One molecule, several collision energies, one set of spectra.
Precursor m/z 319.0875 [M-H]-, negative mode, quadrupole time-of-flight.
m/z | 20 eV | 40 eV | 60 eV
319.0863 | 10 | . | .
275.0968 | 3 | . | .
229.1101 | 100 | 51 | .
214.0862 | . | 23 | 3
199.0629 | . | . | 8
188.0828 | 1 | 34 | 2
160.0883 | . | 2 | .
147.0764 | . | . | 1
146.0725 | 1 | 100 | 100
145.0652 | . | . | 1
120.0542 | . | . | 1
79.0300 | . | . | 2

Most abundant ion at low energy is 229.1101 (C12H13N4O-); at high energy it is 146.0725 (C8H8N3-).
1. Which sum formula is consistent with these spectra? C14H16N4O3S
2. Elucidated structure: Cc1nn(C)c2ncc(C(=O)NC3(C(=O)O)CCSC3)cc12
